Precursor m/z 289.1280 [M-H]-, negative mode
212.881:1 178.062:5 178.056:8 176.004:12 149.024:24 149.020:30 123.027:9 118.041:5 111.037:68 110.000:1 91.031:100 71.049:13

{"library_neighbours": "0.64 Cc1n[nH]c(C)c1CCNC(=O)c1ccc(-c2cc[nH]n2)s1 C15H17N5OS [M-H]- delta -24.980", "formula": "C12H17F3N4O", "fragments": "118.041 C6H4N3-, 91.031 C5H3N2-", "smiles": "CCn1ncc(NC(=O)NC(C)C2CC2)c1C(F)(F)F", "name": "3-[(1R)-1-cyclopropylethyl]-1-[1-ethyl-5-(trifluoromethyl)-1H-pyrazol-4-yl]urea", "instrument": "Bruker timsTOF Pro 2", "collision_energy": "40 eV", "ccs": "176.3"}
